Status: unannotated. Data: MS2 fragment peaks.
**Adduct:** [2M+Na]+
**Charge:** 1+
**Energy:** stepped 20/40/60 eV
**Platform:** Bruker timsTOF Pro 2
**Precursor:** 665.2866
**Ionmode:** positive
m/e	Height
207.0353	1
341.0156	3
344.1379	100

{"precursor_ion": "C32H40F2N6NaO6+", "formula": "C16H20FN3O3", "groups": "lactam; tertiary amine; carbamate; benzene ring; aryl fluoride", "smiles": "CN(CCN1CCOC1=O)C1CCN(c2ccccc2F)C1=O", "name": "3-(2-{[1-(2-fluorophenyl)-2-oxopyrrolidin-3-yl](methyl)amino}ethyl)-1,3-oxazolidin-2-one"}
